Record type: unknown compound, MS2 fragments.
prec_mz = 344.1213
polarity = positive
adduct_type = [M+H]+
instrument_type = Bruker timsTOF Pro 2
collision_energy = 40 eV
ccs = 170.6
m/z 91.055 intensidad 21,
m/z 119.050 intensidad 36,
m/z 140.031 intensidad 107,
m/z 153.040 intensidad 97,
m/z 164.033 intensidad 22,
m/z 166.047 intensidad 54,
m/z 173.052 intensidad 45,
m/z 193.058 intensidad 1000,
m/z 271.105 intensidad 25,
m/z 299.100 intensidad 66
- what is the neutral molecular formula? C18H15F2N3O2
- Predicted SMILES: NC(=O)Cc1cccc(OCc2ccn(-c3c(F)cccc3F)n2)c1
